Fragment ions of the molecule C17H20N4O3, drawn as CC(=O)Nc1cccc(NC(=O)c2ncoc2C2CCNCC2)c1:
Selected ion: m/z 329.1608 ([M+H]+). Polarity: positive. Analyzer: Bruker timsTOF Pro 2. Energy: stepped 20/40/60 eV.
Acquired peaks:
[
106.066 | 31.0
116.050 | 5.9
117.057 | 7.6
133.076 | 9.7
134.061 | 18.7
150.056 | 5.1
151.087 | 7.5
161.071 | 20.5
179.082 | 49.0
312.135 | 6.4
329.161 | 100.0
]
CCS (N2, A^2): 175.2
